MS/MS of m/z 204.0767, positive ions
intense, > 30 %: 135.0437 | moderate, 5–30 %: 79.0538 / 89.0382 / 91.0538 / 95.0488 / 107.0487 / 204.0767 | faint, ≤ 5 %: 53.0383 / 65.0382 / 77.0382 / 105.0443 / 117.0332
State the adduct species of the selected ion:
[M+H]+
State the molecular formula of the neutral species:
C10H9N3O2
Determine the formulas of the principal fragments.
135.0437 C8H7O2+, 107.0487 C7H7O+, 95.0488 C6H7O+, 91.0538 C7H7+, 79.0538 C6H7+
Diagnostic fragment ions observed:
91.0538 = benzyl/tropylium, 77.0382 = phenyl
Which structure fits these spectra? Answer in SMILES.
O=C(O)c1cccc(Cn2ccnn2)c1
Instrument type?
Orbitrap ID-X
Energy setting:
NCE 20/30/60 merged
